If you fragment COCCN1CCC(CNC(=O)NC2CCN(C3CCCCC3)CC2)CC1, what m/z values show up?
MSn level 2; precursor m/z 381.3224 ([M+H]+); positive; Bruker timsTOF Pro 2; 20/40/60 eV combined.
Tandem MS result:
{82.0654, 22} C5H8N+; {83.0858, 52} C6H11+; {84.0809, 143} C5H10N+; {110.0599, 22} C6H8NO+; {127.0870, 197} C6H11N2O+; {156.1389, 108} C9H18NO+; {166.1595, 86} C11H20N+; {167.1182, 393} C9H15N2O+; {173.1649, 50} C9H21N2O+; {183.1860, 118} C11H23N2+; {199.1447, 999} C10H19N2O2+; {209.1652, 712} C12H21N2O+; {381.3232, 867} C21H41N4O2+
CCS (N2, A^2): 198.6
